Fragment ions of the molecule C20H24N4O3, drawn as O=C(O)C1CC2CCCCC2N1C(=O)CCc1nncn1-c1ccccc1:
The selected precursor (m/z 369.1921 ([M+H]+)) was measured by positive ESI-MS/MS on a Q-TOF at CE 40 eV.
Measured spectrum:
intense (above 30% of base peak): 200.0826 [C11H10N3O+] | moderate (5-30%): 158.0717 [C9H8N3+], 172.0872 [C10H10N3+] | faint (below 5%): 146.0717 [C8H8N3+]
